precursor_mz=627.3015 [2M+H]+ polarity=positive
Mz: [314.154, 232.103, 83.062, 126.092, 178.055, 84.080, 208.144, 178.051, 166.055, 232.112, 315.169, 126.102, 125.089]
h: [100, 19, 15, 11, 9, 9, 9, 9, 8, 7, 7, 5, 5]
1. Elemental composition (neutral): C14H23N3O3S
2. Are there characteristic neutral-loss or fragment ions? 84.080 = tetrahydropyridinium (piperidine type)
3. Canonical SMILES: Cc1nccn1C1CCCN(C(=O)CS(=O)(=O)C(C)C)C1
4. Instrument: Bruker timsTOF Pro 2
5. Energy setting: 60 eV
6. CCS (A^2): 252.9
